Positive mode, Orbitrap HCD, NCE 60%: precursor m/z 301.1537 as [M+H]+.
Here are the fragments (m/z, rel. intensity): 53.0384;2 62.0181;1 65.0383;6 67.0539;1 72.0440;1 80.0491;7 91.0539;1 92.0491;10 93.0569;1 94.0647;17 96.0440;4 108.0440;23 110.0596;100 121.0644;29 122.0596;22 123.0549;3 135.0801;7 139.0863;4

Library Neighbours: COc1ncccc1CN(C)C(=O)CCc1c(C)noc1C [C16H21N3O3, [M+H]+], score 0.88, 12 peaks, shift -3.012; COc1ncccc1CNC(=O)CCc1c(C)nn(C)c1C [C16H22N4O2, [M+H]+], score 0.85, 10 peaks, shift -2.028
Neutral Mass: 300.1474
Formula: C17H20N2O3
Name: 3-(4-methoxyphenyl)-N-[(2-methoxypyridin-3-yl)methyl]propanamide
Smiles: COc1ccc(CCC(=O)NCc2cccnc2OC)cc1
